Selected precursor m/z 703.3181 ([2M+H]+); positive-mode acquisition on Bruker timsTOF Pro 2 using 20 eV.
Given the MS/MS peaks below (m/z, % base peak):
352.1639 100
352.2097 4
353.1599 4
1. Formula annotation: C18H20F3N3O
2. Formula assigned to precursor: C36H41F6N6O2+
